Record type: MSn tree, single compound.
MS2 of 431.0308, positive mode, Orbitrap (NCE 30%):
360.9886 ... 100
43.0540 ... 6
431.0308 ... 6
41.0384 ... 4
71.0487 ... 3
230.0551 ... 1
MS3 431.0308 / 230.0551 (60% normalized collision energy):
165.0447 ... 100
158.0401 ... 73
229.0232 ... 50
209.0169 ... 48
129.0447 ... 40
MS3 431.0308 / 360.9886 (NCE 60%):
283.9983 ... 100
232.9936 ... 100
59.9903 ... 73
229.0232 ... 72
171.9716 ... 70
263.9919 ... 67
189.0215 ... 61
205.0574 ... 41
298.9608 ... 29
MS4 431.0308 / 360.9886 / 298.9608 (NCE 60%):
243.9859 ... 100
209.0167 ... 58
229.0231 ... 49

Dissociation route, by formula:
C17H15Cl2F2N4OS+, minus C4H6O gives C13H9Cl2F2N4S+
PRECURSOR_TYPE: [M+H]+. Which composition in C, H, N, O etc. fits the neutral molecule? C17H14Cl2F2N4OS. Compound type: Pyrazoles. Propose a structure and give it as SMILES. CC(C)C(=O)Nc1ncc(-c2cc(C(F)F)nn2-c2c(Cl)cccc2Cl)s1. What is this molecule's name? BMS-5.
